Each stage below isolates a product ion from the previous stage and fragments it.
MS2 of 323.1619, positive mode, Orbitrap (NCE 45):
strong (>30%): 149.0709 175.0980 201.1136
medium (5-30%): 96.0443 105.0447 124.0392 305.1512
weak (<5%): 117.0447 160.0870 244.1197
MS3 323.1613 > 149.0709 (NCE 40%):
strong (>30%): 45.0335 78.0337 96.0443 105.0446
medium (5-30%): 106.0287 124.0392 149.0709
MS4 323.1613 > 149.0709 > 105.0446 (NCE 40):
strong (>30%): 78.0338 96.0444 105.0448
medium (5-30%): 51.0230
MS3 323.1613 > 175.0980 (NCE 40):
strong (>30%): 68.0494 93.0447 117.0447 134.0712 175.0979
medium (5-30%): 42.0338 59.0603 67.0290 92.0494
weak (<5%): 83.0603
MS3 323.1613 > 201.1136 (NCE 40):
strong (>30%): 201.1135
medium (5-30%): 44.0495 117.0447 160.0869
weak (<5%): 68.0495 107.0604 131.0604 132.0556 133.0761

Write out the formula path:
C17H19N6O+ -(C9H10N4)-> C8H9N2O+ -(C2H4O)-> C6H5N2+
C17H19N6O+ -(C8H8N2O)-> C9H11N4+
C17H19N6O+ -(C6H6N2O)-> C11H13N4+
- In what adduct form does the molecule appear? [M+H]+
- what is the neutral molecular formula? C17H18N6O
- What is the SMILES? Cc1nc(NCCNC(=O)c2ccccn2)cc(-n2cccc2)n1
